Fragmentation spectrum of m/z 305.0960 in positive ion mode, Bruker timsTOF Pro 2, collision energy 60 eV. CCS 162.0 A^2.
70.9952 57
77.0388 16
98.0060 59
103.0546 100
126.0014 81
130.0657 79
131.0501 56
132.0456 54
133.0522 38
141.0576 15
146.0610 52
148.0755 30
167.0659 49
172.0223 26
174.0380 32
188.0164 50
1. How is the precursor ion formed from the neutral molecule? [M+H]+
2. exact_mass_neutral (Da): 304.0882
3. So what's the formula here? C15H16N2O3S
4. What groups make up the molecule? amide; phenol; methoxy; benzene ring; thiazole
5. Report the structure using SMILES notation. COCc1ncsc1C(=O)N1CCCc2cccc(O)c21
6. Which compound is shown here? 1-[4-(methoxymethyl)-1,3-thiazole-5-carbonyl]-1,2,3,4-tetrahydroquinolin-8-ol
